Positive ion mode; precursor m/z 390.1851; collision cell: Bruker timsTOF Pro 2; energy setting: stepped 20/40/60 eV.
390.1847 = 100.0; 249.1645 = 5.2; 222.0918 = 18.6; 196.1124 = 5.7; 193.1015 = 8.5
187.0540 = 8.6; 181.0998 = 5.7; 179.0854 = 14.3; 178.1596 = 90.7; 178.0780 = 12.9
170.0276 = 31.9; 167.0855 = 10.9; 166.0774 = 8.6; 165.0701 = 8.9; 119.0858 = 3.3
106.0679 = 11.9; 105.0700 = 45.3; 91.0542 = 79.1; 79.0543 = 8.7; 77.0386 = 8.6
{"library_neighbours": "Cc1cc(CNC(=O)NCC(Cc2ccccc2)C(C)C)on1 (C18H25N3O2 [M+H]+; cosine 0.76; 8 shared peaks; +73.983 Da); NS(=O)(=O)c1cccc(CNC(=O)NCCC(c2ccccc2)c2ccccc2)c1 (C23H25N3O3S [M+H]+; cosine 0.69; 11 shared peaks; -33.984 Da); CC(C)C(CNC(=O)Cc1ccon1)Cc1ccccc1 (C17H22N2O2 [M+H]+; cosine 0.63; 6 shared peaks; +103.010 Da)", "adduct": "[M+H]+", "formula": "C20H27N3O3S", "diagnostic_ions": "91.0542 = benzyl/tropylium; 77.0386 = phenyl", "name": "1-(2-benzyl-3-methylbutyl)-3-[(3-sulfamoylphenyl)methyl]urea", "smiles": "CC(C)C(CNC(=O)NCc1cccc(S(N)(=O)=O)c1)Cc1ccccc1"}
